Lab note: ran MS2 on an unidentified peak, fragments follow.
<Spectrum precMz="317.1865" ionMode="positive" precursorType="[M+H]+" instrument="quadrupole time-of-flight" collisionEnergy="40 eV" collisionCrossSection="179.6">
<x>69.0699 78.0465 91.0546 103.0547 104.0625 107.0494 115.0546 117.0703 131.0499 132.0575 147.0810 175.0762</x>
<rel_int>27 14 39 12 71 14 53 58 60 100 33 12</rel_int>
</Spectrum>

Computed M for [M+H]+: 317.1865 - 1.0073 = 316.1792
My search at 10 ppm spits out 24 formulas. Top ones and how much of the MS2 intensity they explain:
C11H24N8OS -0.5 ppm, 77%
C18H24N2O3 +1.7 ppm, 100%
C12H25N6O2P +4.9 ppm, 75%
C11H21FN8O2 +6.6 ppm, 75%
The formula C18H24N2O3 best accounts for the observed fragments, at +1.7 ppm and RDBE 8.
Fragment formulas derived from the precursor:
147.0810 C10H11O+, loss of C8H14N2O2
132.0575 C9H8O+, loss of C9H17N2O2
131.0499 C9H7O+, loss of C9H18N2O2
117.0703 C9H9+, loss of C9H16N2O3
115.0546 C9H7+, loss of C9H18N2O3
104.0625 C8H8+, loss of C10H17N2O3
91.0546 C7H7+, loss of C11H18N2O3; benzyl/tropylium
Fragment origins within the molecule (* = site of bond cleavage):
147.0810 *Cc1ccc(*)c(OCC#C)c1
132.0575 *c1ccc(*)c(OCC#C)c1
131.0499 *c1ccc(*)c(OCC#C)c1
ID: C#CCOc1cc(CNC(=O)N(C)CC2CCC2)ccc1OC  FORMULA: C18H24N2O3
